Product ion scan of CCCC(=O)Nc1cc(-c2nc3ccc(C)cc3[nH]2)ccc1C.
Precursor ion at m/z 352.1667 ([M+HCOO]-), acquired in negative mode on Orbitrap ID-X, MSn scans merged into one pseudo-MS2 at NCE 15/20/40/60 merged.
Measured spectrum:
(131.0615,4.3) (C8H7N2-),(194.0848,7.3),(209.1082,2.8) (C14H13N2-),(221.0957,16.5) (C14H11N3-),(234.1035,2.6) (C15H12N3-),(235.1113,5.0),(236.1191,75.5) (C15H14N3-),(306.1609,100.0) (C19H20N3O-)
